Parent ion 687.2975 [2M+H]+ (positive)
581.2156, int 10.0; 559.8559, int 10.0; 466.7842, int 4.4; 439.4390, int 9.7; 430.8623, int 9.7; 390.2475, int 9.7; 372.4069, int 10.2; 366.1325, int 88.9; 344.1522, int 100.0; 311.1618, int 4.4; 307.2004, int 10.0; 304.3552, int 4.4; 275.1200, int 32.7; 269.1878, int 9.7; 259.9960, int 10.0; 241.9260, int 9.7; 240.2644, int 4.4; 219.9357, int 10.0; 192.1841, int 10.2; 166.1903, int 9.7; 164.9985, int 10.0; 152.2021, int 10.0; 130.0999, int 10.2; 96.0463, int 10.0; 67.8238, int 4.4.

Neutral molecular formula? C17H18FN5O2
Which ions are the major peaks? 344.1522 C17H19FN5O2+
Elucidated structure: O=C1CCc2cc(C(=O)N3CCCC3Cn3ccnn3)c(F)cc2N1
MS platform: Bruker timsTOF Pro 2
Collision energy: stepped 20/40/60 eV
Collision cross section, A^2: 241.8
